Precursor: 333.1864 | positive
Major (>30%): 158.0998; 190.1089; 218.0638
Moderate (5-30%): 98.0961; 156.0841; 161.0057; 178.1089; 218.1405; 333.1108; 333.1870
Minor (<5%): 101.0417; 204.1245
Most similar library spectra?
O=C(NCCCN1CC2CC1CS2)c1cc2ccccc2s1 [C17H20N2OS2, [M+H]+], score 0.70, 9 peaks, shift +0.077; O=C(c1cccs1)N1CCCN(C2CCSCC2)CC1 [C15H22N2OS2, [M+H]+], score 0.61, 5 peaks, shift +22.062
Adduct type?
[M+H]+
If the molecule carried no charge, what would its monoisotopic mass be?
332.1783
Best-fit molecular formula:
C16H24N6S
What's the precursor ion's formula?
C16H25N6S+
Major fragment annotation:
218.1405 C11H16N5+, 204.1245 C10H14N5+, 190.1089 C9H12N5+, 178.1089 C8H12N5+, 158.0998 C8H16NS+, 156.0841 C8H14NS+, 101.0417 C5H9S+, 98.0961 C6H12N+
Instrument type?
Orbitrap ID-X
Which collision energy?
30% (normalized)
